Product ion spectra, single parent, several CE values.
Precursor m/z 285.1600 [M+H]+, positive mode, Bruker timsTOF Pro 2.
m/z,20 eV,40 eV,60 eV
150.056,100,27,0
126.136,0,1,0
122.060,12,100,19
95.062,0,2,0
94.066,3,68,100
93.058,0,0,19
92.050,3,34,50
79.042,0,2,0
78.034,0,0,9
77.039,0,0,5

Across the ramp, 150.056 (C8H8NO2+) is the base peak at the low end and 94.066 (C6H8N+) at the high end.
- Top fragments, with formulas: 150.056 C8H8NO2+; 122.060 C7H8NO+; 94.066 C6H8N+; 93.058 C6H7N+; 92.050 C6H6N+
- Write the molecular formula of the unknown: C17H20N2O2
- Top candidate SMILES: c1(OCC(=O)Nc2c(C)cc(C)cc2C)ccc(C)cn1
